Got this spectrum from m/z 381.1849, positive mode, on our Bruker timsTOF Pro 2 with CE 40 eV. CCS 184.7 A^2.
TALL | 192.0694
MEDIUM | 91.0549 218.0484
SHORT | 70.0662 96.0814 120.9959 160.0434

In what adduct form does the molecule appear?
[M+H]+
Neutral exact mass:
380.1770
Formula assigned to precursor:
C19H29N2O4S+
Assign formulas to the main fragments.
218.0484 C8H12NO4S+; 192.0694 C7H14NO3S+; 91.0549 C7H7+
Determine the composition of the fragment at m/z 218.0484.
C8H12NO4S+
What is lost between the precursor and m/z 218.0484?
C11H17N
Which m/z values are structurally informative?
91.0549 = benzyl/tropylium; 70.0662 = pyrrolinium (proline/pyrrolidine immonium)
Give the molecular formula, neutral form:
C19H28N2O4S
Equivalents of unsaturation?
7
Functional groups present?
sulfone, methoxy, urea, benzene ring, pyrrolidine
Structure, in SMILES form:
C12CN(C(=O)NC(CC)CCc3ccccc3)CC1C(OC)CS2(=O)=O
